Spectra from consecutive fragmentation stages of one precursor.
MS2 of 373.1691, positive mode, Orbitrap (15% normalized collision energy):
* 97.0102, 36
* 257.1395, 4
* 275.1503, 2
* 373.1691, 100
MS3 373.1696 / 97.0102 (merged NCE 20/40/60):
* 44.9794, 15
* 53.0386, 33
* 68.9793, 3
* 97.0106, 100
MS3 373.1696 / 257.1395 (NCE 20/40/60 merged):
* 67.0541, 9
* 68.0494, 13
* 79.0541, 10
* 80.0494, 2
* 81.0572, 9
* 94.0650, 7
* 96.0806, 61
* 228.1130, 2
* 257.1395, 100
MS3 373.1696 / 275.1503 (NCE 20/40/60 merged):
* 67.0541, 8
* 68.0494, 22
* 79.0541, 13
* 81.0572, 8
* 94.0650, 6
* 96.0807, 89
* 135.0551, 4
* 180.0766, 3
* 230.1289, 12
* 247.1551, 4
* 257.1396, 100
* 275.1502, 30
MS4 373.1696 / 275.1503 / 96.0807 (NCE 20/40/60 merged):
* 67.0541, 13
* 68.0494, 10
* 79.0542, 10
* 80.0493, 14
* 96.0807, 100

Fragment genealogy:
C19H25N4O2S+, minus C14H20N4O2 gives C5H5S+
C19H25N4O2S+, minus C5H8OS gives C14H17N4O+
C19H25N4O2S+, minus C5H6S gives C14H19N4O2+, minus C8H9N3O2 gives C6H10N+
adduct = [M+H]+
formula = C19H24N4O2S
smiles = O=C(NCC1CCN(Cc2cccs2)CC1)c1cc(=O)[nH]c(C2CC2)n1
